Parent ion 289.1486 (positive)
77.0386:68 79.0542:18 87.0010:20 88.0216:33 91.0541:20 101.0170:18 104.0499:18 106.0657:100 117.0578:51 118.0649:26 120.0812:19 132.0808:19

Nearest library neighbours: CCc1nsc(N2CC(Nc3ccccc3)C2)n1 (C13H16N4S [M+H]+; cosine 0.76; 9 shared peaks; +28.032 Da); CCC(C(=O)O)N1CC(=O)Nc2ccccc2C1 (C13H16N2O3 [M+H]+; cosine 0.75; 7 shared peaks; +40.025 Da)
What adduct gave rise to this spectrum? [M+H]+
Possible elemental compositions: C11H23ClF2N2O2 (-1.0 ppm), C15H20N4S (+1.6 ppm), C12H18F2N4O2 (+5.3 ppm), C11H20N4O5 (-7.1 ppm); 19 CHNOPSFCl formulas within 10 ppm
Anyone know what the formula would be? C15H20N4S
Which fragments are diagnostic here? 77.0386 = phenyl
Proposed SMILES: CCc1nsc(N2CCCN(c3ccccc3)CC2)n1
Instrument: Bruker timsTOF Pro 2
Energy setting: 60 eV
Collision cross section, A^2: 159.0
